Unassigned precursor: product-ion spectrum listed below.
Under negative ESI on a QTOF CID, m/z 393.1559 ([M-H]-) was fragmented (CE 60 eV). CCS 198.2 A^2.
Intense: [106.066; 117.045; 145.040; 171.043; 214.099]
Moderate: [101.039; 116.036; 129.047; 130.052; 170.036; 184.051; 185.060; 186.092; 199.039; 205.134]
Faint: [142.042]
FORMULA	C21H22N4O4
SMILES	CCCN(CC(=O)Nc1ccccc1C)C(=O)c1ccc2[nH]nc(C(=O)O)c2c1
